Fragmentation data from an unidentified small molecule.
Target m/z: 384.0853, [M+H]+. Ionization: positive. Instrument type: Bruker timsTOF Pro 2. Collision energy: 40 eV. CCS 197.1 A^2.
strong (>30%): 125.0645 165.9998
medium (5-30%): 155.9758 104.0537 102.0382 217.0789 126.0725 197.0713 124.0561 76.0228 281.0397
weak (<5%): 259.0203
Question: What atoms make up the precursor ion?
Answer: C16H19FN3O3S2+
Question: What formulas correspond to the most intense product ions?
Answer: 197.0713 C12H9N2O+; 165.9998 C4H8NO2S2+; 155.9758 C5H2NO3S+; 126.0725 C7H9FN+; 124.0561 C7H7FN+; 104.0537 C4H10NS+; 102.0382 C4H8NS+; 76.0228 C2H6NS+
Question: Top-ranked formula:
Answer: C16H18FN3O3S2
Question: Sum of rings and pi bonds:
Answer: 9
Question: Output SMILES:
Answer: Cc1ccc(F)cc1NC(=O)c1cc(S(=O)(=O)N2CCSCC2)c[nH]1
